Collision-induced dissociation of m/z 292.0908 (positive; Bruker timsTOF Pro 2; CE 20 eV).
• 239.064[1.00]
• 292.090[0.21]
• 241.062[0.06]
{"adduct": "[M+H]+", "formula": "C17H13N3S", "smiles": "N#CCCSc1nnc(-c2ccccc2)c2ccccc12"}
